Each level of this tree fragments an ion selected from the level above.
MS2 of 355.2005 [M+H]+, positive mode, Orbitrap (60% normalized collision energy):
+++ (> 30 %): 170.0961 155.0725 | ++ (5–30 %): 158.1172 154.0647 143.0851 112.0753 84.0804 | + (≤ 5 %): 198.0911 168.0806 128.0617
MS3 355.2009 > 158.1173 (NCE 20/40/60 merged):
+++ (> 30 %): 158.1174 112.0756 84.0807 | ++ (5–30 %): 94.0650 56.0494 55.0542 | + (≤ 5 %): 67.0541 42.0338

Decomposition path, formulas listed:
C21H27N2O3+ -(C13H11NO)-> C8H16NO2+
1. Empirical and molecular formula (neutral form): C21H26N2O3
2. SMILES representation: CCOC(=O)C1CCN(C(=O)Cc2cccn2-c2ccc(C)cc2)CC1
3. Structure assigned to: ETHYL 1-{2-[1-(4-METHYLPHENYL)-1H-PYRROL-2-YL]ACETYL}PIPERIDINE-4-CARBOXYLATE
